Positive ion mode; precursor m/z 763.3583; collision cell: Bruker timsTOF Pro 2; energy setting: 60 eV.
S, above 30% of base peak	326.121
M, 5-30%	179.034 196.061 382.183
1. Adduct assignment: [2M+H]+
2. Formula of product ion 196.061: C9H10NO4+
3. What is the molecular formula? C20H25F2NO4
4. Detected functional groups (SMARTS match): ester; amide; benzene ring
5. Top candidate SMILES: C(=O)(NC1CC2(C1)CC(F)(F)C2)c1ccc(OCC(=O)OC(C)(C)C)cc1
